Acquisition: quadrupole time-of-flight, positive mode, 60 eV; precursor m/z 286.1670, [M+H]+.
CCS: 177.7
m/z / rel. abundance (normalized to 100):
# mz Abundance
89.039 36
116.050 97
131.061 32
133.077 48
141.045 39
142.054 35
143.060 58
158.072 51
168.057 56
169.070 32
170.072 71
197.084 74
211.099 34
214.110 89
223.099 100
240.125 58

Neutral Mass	285.1590
Formula	C15H19N5O
Groups	alcohol, aniline nitrogen, pyridine, piperidine, pyrimidine
Smiles	c1c(N)ncc(-c2cnc(N3CCCC(O)C3)nc2)c1C
